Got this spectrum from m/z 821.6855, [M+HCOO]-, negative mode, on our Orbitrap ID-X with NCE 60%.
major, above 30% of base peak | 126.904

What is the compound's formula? C15H11I4NO4
Chemical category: Organic acids and derivatives > Carboxylic acids and derivatives > Amino acids, peptides, and analogues
Top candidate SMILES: c1c(CC(N)C(=O)O)cc(I)c(Oc2cc(I)c(O)c(I)c2)c1I
Name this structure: L-thyroxine
Organism(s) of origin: Homo sapiens
